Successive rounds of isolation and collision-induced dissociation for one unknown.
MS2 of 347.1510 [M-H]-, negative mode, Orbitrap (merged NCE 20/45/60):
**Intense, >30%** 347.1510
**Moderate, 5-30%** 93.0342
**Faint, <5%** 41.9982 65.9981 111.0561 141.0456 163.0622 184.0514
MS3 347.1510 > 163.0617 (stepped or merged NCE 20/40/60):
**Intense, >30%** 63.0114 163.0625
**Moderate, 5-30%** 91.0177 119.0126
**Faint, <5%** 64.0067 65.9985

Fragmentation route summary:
C20H19N4O2- -(C13H12O)-> C7H7N4O-
Formula	C20H20N4O2
Smiles	Cc1ccc(C(=O)Nc2c(C(=O)N(C)C)cnn2-c2ccccc2)cc1
